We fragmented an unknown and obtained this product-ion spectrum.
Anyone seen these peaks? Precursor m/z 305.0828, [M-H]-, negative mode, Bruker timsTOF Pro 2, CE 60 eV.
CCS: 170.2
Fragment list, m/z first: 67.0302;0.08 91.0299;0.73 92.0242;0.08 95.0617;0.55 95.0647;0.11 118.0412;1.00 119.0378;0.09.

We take [M-H]-, so the intact neutral weighs 305.0828 + 1.0073 = 306.0901 Da.
Of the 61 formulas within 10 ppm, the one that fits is C12H14N6O2S (+0.6 ppm, RDBE 9).
Peak-by-peak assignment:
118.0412 C6H4N3-, loss of C6H9N3O2S
95.0617 C5H7N2-, loss of C7H6N4O2S
67.0302 C3H3N2-, loss of C9H10N4O2S
Substructure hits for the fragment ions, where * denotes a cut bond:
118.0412 *c1nnc2ccccn12
95.0617 *c1cnn(CC)c1
67.0302 *c1cnn(*)c1
Compound: CCn1cc(S(=O)(=O)NCc2nnc3ccccn23)cn1; Formula: C12H14N6O2S
